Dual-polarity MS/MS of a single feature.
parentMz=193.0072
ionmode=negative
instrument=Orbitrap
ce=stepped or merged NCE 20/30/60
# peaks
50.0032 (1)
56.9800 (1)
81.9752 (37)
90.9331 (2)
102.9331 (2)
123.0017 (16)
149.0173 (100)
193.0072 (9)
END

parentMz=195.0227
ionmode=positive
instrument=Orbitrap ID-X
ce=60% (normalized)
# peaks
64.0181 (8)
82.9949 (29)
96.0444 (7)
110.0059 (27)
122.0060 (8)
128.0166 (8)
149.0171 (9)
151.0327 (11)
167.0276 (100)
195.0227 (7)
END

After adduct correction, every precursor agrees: 194.0145 from 193.0072 as [M-H]-, 194.0154 from 195.0227 as [M+H]+.
1. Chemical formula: C8H6N2O2S
2. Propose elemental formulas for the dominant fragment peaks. from the [M+H]+ precursor, 167.0276 C7H7N2OS+, 151.0327 C7H7N2S+, 149.0171 C7H5N2S+
3. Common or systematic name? 3-methyl-[1,2]thiazolo[5,4-b]pyridine-5-carboxylic acid
4. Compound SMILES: Cc1nsc2ncc(C(=O)O)cc12
